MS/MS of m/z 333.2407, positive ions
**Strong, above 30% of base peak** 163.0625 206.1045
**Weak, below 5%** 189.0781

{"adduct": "[M+H]+", "formula": "C17H28N6O", "groups": "secondary amine; urea; piperazine; pyrimidine", "smiles": "CC1(C)C(CNC(=O)Nc2cnc(N3CCNCC3)nc2)C1(C)C", "name": "1-[2-(piperazin-1-yl)pyrimidin-5-yl]-3-[(2,2,3,3-tetramethylcyclopropyl)methyl]urea", "instrument": "Bruker timsTOF Pro 2", "collision_energy": "40 eV", "ccs": "192.2"}
